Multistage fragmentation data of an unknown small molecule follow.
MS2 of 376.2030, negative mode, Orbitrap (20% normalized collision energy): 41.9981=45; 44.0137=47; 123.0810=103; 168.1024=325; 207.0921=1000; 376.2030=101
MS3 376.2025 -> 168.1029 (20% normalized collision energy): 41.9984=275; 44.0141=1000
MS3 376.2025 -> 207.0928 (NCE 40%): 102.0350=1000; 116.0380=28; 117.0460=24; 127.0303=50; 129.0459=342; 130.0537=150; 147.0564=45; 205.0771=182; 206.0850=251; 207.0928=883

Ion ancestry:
C23H26N3O2- -(C14H12N2)-> C9H14NO2-
C23H26N3O2- -(C9H15NO2)-> C14H11N2-
Anyone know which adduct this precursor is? [M-H]-
Molecular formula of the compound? C23H27N3O2
Deduced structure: OCC1CCCCCC1NC(=O)C(c1ccccc1)n1cnc2ccccc21
